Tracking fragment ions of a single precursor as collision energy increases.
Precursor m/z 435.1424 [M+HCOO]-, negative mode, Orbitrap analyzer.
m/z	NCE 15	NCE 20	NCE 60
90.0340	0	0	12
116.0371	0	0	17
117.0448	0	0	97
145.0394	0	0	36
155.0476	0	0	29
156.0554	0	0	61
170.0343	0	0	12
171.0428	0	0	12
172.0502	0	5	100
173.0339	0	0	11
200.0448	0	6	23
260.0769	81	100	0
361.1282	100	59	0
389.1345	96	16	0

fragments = 90.0340 C6H4N-
formula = C20H18N6O3
smiles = COC(=O)C(Cc1c[nH]c2ccccc12)NC(=O)c1ccc(-n2cnnn2)cc1
